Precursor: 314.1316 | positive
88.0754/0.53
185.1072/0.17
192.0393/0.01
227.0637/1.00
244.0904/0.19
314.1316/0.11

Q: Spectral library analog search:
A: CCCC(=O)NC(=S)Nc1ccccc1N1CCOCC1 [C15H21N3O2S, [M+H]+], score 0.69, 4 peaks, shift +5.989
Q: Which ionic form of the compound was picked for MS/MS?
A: [M+H]+
Q: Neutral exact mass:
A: 313.1249
Q: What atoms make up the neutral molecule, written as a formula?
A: C17H19N3OS
Q: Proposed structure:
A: CC(C)C(=O)NC(=S)Nc1ccc(Nc2ccccc2)cc1
Q: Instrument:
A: Orbitrap ID-X
Q: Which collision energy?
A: 20% (normalized)
